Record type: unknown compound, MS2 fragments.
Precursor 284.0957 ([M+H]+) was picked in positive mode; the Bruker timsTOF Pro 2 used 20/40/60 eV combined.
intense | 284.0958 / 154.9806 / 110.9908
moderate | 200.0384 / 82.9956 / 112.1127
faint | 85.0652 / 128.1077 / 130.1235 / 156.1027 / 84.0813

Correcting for [M+H]+, the parent compound comes out at 284.0957 - 1.0073 = 283.0884 Da.
Elemental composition C13H17NO4S (+2.1 ppm, RDBE 6), picked from 27 formulas within 10 ppm.
Fragment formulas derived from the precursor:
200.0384 C8H10NO3S+, loss of C5H8O
154.9806 C6H3O3S+, loss of C7H15NO
112.1127 C7H14N+, loss of C6H4O4S
110.9908 C5H3OS+, loss of C8H15NO3
82.9956 C4H3S+, loss of C9H15NO4
Observed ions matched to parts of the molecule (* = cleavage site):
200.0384 *N(CC)C(=O)c1ccc(C(=O)O)s1
154.9806 *C(=O)c1ccc(C(=O)O)s1
82.9956 *c1ccc(*)s1
Compound: CCN(CC1CCCO1)C(=O)c1ccc(C(=O)O)s1; Formula: C13H17NO4S
